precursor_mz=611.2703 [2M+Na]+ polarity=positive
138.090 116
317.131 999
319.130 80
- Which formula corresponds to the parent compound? C15H22N2O2S
- Propose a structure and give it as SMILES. CSc1ccc(CNC(=O)N(C)CC(O)C2CC2)cc1
- Which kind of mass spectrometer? Bruker timsTOF Pro 2
- Energy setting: 40 eV
- Collision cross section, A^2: 235.6
